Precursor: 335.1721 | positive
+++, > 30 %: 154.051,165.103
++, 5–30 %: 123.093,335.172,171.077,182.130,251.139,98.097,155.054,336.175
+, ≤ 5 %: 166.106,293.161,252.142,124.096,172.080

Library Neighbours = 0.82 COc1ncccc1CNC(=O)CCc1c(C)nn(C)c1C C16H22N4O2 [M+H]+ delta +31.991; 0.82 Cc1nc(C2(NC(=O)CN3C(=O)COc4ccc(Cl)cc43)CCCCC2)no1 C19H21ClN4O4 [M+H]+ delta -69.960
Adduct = [M+H]+
Candidate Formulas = C9H19F5N8 (-1.4 ppm), C16H22N4O4 (+2.1 ppm), C13H26ClF3N2O2 (+4.0 ppm), C10H23N8O3P (+5.2 ppm); 33 CHNOPSFCl formulas within 10 ppm
Formula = C16H22N4O4
Groups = amide; imide
Smiles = Cc1nc(C2(NC(=O)CCN3C(=O)CCC3=O)CCCCC2)no1
Instrument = Bruker timsTOF Pro 2
Collision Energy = 20 eV
Ccs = 176.1
